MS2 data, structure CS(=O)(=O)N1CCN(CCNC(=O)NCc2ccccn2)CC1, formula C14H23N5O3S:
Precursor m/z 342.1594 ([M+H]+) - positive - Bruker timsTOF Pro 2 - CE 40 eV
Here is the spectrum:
**+++ [30-100%]** 92.050 [C6H6N+] / 99.092 [C5H11N2+] / 109.076 [C6H9N2+] / 135.056 [C7H7N2O+] / 156.114 [C7H14N3O+] / 178.098 [C9H12N3O+] / 191.086 [C7H15N2O2S+] / 234.091 [C8H16N3O3S+]
